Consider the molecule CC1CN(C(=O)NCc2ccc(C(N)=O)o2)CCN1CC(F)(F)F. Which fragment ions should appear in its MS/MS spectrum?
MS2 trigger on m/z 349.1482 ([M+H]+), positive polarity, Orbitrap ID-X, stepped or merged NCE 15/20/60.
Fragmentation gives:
MAJOR (above 30% of base peak):
183.1104 [C7H14F3N2+]
MODERATE (5-30%):
58.0649 [C3H8N+], 84.0805 [C5H10N+], 106.0460 [C4H6F2N+], 126.0523 [C4H7F3N+]
MINOR (below 5%):
79.0175 [C5H3O+], 124.0390 [C6H6NO2+], 209.0899 [C8H12F3N2O+]
